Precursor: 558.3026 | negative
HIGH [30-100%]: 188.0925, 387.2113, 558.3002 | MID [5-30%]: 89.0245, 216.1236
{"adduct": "[M-H]-", "neutral_mass": "559.3105", "formula": "C26H45N3O10", "fragments": "387.2113 C18H31N2O7-, 216.1236 C10H18NO4-, 188.0925 C8H14NO4-", "class": "Depsipeptides", "groups": "carboxylic acid, ester, amide, alcohol", "smiles": "CC(O)C(=O)NC(C(=O)OC(C(=O)NC(C(=O)OC(C)C(=O)NC(C(=O)O)C(C)C)C(C)C)C(C)C)C(C)C", "instrument": "Orbitrap ID-X", "collision_energy": "NCE 20%"}
